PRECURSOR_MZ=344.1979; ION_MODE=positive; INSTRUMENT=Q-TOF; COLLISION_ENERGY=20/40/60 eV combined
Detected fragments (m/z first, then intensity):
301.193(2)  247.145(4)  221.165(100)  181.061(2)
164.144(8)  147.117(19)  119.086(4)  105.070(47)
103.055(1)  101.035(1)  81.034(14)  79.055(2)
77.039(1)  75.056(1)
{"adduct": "[M+H]+", "formula": "C19H25N3O3", "smiles": "Cc1cccc(C(C)(C)CNC(=O)CNC(=O)NCc2ccco2)c1"}
